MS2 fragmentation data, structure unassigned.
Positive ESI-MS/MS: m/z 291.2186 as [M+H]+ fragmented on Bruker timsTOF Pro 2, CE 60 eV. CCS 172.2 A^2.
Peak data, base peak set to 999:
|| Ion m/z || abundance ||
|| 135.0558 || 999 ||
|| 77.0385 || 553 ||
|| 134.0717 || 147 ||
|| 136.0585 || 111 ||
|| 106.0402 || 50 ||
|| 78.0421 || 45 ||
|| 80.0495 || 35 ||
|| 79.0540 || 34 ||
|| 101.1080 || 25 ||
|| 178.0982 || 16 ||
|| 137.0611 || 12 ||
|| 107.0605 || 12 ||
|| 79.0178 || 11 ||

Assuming [M+H]+, subtracting the adduct gives 291.2186 - 1.0073 = 290.2113 Da for the neutral.
The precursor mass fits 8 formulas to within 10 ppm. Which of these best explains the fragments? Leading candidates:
C13H27FN4O2 -1.7 ppm, 4%
C16H26N4O +2.3 ppm, 92%
C14H31N2O2P -3.4 ppm, 14%
C15H31ClN2O -4.0 ppm, 12%
C9H23FN10 +7.6 ppm, 5%
Formula C16H26N4O matches the most product ion signal (+2.3 ppm, 6 rings plus double bonds).
Fragment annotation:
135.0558 C7H7N2O+, loss of C9H20N2
134.0717 C7H8N3+, loss of C9H19NO
106.0402 C5H4N3+, loss of C11H23NO
80.0495 C5H6N+, loss of C11H21N3O
79.0540 C6H7+, loss of C10H20N4O
Fragment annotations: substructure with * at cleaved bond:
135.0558 *C(=O)c1cc(C2CC2)[nH]n1
Answer: C16H26N4O, CC(C)(C)N1CCCN(C(=O)c2cc(C3CC3)[nH]n2)CC1
